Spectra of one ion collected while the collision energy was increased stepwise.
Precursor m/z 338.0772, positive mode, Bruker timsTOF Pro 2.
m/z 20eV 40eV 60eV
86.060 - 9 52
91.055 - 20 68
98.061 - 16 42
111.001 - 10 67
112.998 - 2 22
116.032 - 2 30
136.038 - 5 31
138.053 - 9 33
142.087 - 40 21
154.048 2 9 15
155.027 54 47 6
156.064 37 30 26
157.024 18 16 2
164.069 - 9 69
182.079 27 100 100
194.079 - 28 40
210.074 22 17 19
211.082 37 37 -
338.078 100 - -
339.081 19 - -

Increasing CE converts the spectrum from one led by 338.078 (C14H16ClF3NO3+) to one led by 182.079 (C7H11F3NO+).
ADDUCT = [M+H]+
FRAGMENTS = 211.082 C8H12F3NO2+; 210.074 C8H11F3NO2+; 194.079 C8H11F3NO+; 182.079 C7H11F3NO+; 164.069 C7H9F3N+; 156.064 C5H9F3NO+; 154.048 C5H7F3NO+; 142.087 C7H12NO2+
FORMULA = C14H15ClF3NO3
SMILES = CC(Oc1cccc(Cl)c1)C(=O)N1CCC(O)(C(F)(F)F)C1
